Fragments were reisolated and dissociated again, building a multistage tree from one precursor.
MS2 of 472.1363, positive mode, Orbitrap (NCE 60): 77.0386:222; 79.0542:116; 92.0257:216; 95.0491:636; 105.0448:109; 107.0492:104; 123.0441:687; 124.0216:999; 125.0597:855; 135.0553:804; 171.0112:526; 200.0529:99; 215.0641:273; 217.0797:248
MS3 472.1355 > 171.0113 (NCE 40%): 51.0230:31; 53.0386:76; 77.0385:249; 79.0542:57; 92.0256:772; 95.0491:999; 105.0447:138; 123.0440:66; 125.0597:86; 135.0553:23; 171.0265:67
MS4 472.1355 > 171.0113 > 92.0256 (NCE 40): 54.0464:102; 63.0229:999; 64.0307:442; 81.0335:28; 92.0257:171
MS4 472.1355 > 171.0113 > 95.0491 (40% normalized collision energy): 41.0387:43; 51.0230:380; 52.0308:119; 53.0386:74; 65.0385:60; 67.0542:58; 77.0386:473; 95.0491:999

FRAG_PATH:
C23H26N3O4S2+ -(C16H19N3OS)-> C7H7O3S+ -(CH3O2S)-> C6H4O+
C23H26N3O4S2+ -(C16H19N3OS)-> C7H7O3S+ -(CO2S)-> C6H7O+
What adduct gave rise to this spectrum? [M+H]+
Molecular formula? C23H25N3O4S2
Resolved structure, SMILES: COc1ccc(S(=O)(=O)NCCCC(=O)Nc2ccc(Sc3ccc(N)cc3)cc2)cc1
Substance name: BI-6C9
